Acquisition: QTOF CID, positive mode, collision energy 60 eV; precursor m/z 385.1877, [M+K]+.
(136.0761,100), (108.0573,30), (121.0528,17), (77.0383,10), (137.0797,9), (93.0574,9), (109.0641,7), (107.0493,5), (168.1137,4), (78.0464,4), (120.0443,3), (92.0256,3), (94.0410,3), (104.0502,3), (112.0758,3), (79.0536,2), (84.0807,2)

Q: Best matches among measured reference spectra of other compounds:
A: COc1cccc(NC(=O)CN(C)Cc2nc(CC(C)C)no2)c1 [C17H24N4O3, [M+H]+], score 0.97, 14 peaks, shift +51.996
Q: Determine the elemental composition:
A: C20H30N2O3
Q: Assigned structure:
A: O=C(C1CCCN1C(=O)C12CC3CC(CC(C3)C1)C2)N1CCC(O)C1
Q: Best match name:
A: (3S)-1-[1-(adamantane-1-carbonyl)pyrrolidine-2-carbonyl]pyrrolidin-3-ol
